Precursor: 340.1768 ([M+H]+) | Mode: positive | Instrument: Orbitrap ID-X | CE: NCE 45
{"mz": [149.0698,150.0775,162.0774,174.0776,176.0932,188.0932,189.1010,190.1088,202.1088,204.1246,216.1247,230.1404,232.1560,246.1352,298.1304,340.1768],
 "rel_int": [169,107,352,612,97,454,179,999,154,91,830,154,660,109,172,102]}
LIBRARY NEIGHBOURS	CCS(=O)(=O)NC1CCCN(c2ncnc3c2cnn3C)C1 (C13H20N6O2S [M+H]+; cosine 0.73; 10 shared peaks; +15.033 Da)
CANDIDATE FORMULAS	C18H21N5O2 (0.0 ppm), C9H23FN9O2P (-0.3 ppm), C10H25N7O4S (+1.9 ppm); 17 CHNOPSFCl formulas within 5 ppm
FORMULA	C18H21N5O2
FRAGMENTS	232.1560 C12H18N5+; 216.1247 C11H14N5+; 190.1088 C9H12N5+
RDBE	11
SMILES	CCCN(CC1COc2ccccc2O1)c1ncnc2c1ncn2C
